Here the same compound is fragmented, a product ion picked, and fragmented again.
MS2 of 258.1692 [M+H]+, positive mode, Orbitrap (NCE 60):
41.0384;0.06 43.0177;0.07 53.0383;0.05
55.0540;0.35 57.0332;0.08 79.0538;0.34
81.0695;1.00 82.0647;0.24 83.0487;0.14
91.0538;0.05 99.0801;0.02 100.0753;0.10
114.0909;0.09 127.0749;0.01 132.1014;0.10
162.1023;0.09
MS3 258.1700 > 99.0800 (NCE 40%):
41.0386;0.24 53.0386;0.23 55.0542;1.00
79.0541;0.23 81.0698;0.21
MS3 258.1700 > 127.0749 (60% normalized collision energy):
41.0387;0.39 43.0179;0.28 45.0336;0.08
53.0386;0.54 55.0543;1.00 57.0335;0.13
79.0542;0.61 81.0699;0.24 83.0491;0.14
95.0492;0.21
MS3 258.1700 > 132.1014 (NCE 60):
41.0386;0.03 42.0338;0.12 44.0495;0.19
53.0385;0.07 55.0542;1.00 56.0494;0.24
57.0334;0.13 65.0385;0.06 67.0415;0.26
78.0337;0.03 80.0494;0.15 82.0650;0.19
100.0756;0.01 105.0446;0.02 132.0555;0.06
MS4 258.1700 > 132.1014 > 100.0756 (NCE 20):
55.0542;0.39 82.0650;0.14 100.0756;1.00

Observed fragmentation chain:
C13H24NO4+ -(C7H13NO3)-> C6H11O+
C13H24NO4+ -(C6H13NO2)-> C7H11O2+
C13H24NO4+ -(C7H10O2)-> C6H14NO2+ -(CH4O)-> C5H10NO+
What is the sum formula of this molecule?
C13H23NO4
Structure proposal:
C1(OC)CC(CO)N(C(=O)C2CCCOCC2)C1
